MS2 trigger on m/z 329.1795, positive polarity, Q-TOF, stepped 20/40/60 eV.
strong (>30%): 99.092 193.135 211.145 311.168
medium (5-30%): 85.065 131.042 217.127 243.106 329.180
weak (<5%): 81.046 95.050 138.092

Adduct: [M+H]+
Formula: C15H22F2N4O2
Groups: amide, alcohol, tertiary amine, piperazine, imidazole
Smiles: CC(O)(C(=O)N1CCN(Cc2nccn2C(F)F)CC1)C1CC1
